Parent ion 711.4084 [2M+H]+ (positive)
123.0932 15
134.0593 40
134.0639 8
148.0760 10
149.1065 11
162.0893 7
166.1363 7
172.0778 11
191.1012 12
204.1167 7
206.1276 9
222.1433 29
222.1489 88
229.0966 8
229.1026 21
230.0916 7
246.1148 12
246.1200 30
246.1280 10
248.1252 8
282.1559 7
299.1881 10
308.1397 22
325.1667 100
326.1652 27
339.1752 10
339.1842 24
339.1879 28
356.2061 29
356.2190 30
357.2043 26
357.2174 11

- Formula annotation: C19H25N5O2
- Composition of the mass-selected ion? C38H51N10O4+
- 2D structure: C1(c2c(C)nn(C)c2C)C(NCc2cccc(C(N)=O)c2)CC(=O)N1C
- Instrument: Bruker timsTOF Pro 2
- Energy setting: 60 eV
- CCS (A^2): 267.7
